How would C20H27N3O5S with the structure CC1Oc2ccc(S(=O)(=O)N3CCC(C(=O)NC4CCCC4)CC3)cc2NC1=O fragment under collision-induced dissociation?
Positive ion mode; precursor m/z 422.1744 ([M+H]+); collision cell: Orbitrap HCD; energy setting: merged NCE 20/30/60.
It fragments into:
422.174 ... 100 C20H28N3O5S+
337.085 ... 55 C15H17N2O5S+
309.090 ... 100 C14H17N2O4S+
259.111 ... 4 C11H19N2O3S+
255.043 ... 41 C10H11N2O4S+
226.017 ... 65 C9H8NO4S+
190.061 ... 43
180.065 ... 70
178.050 ... 31
162.055 ... 20 C9H8NO2+
124.039 ... 4
106.065 ... 5 C7H8N+
86.096 ... 31 C5H12N+
84.081 ... 8 C5H10N+
82.065 ... 19 C5H8N+
69.070 ... 4 C5H9+
